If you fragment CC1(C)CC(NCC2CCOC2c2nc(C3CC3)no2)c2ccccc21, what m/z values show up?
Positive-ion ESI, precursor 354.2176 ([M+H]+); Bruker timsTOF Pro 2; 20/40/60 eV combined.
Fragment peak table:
peak_mz | 91.0548 | 105.0705 | 114.0556 | 115.0550 | 116.0625 | 117.0705 | 130.0783 | 143.0863 | 145.1021 | 210.1246
intensity | 0.09 | 0.06 | 0.02 | 0.03 | 0.02 | 0.16 | 0.06 | 0.03 | 1.00 | 0.06
ion | C7H7+ | C8H9+ | - | C9H7+ | C9H8+ | C9H9+ | C10H10+ | C11H11+ | C11H13+ | C10H16N3O2+
